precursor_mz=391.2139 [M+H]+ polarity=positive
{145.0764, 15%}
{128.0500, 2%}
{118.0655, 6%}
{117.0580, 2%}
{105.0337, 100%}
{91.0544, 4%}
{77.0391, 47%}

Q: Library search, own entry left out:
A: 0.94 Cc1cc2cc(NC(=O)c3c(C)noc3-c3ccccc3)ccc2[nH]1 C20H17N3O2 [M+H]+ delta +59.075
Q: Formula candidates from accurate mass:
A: C23H26N4O2 (+2.7 ppm), C18H27ClN8 (+4.9 ppm), C20H30N4O2S (-6.0 ppm), C20H32F2O3S (+6.7 ppm); 74 CHNOPSFCl formulas within 10 ppm
Q: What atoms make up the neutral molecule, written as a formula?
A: C23H26N4O2
Q: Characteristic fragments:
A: 105.0337 = benzoyl, 91.0544 = benzyl/tropylium, 77.0391 = phenyl
Q: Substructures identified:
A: amide; benzene ring; piperidine; pyrazole
Q: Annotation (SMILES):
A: CC1(C(=O)NCCc2ccc3cn[nH]c3c2)CCCN(C(=O)c2ccccc2)C1
Q: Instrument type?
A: Bruker timsTOF Pro 2
Q: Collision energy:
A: 60 eV
Q: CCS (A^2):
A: 187.6
